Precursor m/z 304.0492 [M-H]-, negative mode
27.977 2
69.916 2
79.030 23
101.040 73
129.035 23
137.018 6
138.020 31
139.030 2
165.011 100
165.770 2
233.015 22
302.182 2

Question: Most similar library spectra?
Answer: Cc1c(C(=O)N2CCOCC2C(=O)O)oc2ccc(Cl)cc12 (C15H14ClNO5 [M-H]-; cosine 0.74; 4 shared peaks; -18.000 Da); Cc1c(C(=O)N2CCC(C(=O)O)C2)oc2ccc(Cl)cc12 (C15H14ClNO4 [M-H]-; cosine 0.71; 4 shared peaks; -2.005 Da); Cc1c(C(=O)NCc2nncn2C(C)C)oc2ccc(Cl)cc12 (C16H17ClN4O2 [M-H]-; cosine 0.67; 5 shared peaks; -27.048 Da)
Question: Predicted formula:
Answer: C14H12ClN3O3
Question: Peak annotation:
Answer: 165.011 C9H6ClO-; 137.018 C8H6Cl-; 129.035 C9H5O-; 101.040 C8H5-; 79.030 C4H3N2-
Question: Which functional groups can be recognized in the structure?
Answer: amide; benzene ring; furan; aryl chloride
Question: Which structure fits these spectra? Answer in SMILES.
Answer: CCc1nonc1NC(=O)c1oc2ccc(Cl)cc2c1C
Question: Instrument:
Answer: Bruker timsTOF Pro 2
Question: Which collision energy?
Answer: 60 eV
Question: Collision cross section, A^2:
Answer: 170.3
